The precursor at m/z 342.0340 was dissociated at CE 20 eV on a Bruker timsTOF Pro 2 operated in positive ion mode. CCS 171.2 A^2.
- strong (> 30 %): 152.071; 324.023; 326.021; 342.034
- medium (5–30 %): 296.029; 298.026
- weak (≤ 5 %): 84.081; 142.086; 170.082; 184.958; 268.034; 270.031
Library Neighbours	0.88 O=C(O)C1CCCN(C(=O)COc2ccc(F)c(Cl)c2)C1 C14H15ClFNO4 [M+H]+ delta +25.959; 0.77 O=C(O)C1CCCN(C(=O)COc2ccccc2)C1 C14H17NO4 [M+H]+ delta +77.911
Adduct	[M+H]+
Formula	C14H16BrNO4
Fragments	324.023 C14H15BrNO3+; 296.029 C13H15BrNO2+; 152.071 C8H10NO2+
Smiles	O=C(O)C1CCCN(C(=O)COc2cccc(Br)c2)C1
